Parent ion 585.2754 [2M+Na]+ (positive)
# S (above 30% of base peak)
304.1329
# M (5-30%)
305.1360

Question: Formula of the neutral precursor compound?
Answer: C15H20FNO3
Question: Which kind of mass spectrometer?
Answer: Bruker timsTOF Pro 2
Question: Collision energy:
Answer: 20/40/60 eV combined
Question: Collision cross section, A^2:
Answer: 229.5
